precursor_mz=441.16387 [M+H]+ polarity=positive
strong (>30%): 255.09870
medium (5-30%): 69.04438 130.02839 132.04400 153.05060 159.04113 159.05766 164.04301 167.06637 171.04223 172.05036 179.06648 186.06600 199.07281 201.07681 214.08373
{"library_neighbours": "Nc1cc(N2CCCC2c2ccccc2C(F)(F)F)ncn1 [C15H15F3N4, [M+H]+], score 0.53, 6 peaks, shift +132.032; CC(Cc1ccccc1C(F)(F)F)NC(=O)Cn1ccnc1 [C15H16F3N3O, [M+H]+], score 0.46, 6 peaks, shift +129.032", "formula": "C22H19F3N6O", "fragments": "255.09870 C12H11N6O+, 179.06648 C11H9F2+, 130.02839 C8H4NO+", "smiles": "Cn1c(-c2n[nH]c(=O)c3ccccc23)nnc1N1CCC(c2ccc(C(F)(F)F)cc2)C1", "instrument": "Orbitrap ID-X", "collision_energy": "60% (normalized)"}
